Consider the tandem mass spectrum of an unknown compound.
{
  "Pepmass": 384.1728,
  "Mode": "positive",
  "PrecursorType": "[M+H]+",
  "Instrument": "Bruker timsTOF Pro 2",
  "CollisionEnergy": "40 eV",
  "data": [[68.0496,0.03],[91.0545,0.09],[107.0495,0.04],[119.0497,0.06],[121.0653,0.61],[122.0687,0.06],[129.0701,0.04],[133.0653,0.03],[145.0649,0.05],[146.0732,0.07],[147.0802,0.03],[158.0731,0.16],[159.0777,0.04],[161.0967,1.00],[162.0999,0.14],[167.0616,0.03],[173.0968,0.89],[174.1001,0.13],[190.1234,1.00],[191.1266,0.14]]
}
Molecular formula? C21H22FN3O3. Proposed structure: c1(CN2CCCC2c2cccc(OC)c2)nc(COc2ccc(F)cc2)no1.
